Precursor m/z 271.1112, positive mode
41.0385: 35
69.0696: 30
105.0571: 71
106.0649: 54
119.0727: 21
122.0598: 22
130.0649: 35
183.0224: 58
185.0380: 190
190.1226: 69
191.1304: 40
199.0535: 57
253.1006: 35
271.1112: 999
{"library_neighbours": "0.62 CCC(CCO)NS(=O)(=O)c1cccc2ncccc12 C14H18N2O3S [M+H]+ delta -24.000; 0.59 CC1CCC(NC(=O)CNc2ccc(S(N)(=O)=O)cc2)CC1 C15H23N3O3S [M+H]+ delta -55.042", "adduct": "[M+H]+", "formula": "C12H18N2O3S", "fragments": "199.0535 C8H11N2O2S+, 191.1304 C12H17NO+, 190.1226 C12H16NO+, 185.0380 C7H9N2O2S+, 183.0224 C7H7N2O2S+, 130.0649 C9H8N+, 106.0649 C7H8N+, 105.0571 C7H7N+", "smiles": "NS(=O)(=O)c1ccc(N2CCC(CO)CC2)cc1", "instrument": "Orbitrap ID-X", "collision_energy": "NCE 15/20/60 merged"}
